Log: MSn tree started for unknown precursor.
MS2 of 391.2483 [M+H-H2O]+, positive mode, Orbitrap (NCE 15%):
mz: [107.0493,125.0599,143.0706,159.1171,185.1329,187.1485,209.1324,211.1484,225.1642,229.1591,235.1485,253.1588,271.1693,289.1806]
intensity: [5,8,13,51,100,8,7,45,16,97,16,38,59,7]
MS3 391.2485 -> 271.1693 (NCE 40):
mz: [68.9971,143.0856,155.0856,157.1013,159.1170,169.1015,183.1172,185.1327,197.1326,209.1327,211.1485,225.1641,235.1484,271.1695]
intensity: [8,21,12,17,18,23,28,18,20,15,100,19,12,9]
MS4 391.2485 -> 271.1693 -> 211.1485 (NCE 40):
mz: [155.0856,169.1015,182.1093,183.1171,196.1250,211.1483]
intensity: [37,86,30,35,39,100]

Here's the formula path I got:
C23H35O5+ -(C5H12O3)-> C18H23O2+ -(C2H4O2)-> C16H19+
Formula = C23H36O6
Class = Hydroxy acids and derivatives / Medium-chain hydroxy acids and derivatives
Np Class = Polyketides; Cyclic polyketides
Smiles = CCC(C)C(=O)OC1CCC=C2C=CC(C)C(CCC(O)CC(O)CC(=O)O)C21
Name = Mevinic acid
